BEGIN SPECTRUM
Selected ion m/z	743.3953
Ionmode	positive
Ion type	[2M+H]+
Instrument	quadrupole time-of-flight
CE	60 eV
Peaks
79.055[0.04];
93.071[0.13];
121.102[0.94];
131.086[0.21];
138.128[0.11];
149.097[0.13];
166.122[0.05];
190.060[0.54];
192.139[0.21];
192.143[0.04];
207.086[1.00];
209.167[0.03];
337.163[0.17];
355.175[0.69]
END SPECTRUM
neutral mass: 371.1933
formula: C17H24F3N5O
precursor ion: C34H49F6N10O2+
fragments: 207.086 C7H10F3N4+, 166.122 C10H16NO+, 149.097 C10H13O+, 138.128 C9H16N+
smiles: C1(C(=O)NCCNc2nccc(C(F)(F)F)n2)CC2CCCC(C1)C2N
